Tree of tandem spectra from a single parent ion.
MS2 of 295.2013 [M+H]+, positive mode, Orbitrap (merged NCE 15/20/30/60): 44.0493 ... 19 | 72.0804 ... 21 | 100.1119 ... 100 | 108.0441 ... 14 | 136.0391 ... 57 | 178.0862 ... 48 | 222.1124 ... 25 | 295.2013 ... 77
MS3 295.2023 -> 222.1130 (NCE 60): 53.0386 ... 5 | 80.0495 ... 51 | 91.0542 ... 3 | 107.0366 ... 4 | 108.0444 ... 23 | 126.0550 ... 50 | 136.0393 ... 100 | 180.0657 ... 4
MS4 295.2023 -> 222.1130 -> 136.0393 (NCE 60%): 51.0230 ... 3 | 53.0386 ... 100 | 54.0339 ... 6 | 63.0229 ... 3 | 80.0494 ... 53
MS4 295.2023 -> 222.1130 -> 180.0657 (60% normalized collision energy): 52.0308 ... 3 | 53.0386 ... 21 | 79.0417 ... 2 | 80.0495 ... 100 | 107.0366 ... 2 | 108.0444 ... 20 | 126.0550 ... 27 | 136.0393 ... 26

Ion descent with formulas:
C16H27N2O3+ -(C4H11N)-> C12H16NO3+ -(C5H10O)-> C7H6NO2+
C16H27N2O3+ -(C4H11N)-> C12H16NO3+ -(C3H6)-> C9H10NO3+
FORMULA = C16H26N2O3
CLASS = Benzene and substituted derivatives / Benzoic acids and derivatives
SMILES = c1(C(=O)OCCN(CC)CC)ccc(OCCC)c(N)c1
NAME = proparacaine
